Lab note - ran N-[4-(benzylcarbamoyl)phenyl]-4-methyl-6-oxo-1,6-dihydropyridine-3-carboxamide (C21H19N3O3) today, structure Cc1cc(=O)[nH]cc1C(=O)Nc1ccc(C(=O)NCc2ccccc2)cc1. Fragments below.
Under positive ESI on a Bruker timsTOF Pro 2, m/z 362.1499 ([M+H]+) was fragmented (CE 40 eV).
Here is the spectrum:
120.045; 100 C7H6NO+ | 91.055; 97 C7H7+ | 136.039; 29 C7H6NO2+ | 92.052; 10
CCS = 199.3
